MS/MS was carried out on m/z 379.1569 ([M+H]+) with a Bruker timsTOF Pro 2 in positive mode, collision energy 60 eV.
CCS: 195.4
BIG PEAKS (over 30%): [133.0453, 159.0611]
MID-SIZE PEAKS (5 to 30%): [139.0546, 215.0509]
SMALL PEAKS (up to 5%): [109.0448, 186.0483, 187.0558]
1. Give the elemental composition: C21H19FN4O2
2. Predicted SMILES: O=C(c1ccc(Oc2ccc(F)cc2)cc1)N1CCN(c2ncccn2)CC1
